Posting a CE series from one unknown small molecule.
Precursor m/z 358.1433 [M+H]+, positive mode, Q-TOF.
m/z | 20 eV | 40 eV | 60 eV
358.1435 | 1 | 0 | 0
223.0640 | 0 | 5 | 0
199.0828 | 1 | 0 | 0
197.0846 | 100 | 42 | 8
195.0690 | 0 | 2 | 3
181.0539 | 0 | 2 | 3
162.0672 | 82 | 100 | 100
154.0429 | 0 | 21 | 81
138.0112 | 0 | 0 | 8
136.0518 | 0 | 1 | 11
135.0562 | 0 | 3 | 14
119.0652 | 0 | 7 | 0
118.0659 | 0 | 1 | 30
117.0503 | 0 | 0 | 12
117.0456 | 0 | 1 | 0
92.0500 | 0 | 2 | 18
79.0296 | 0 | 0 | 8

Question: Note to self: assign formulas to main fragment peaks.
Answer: 197.0846 C10H14ClN2+; 154.0429 C8H9ClN+; 118.0659 C8H8N+; 92.0500 C6H6N+
Question: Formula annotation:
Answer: C18H20ClN5O
Question: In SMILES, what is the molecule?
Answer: O=C(Nc1ccc(C2CC2)nn1)N1CCN(c2ccccc2Cl)CC1
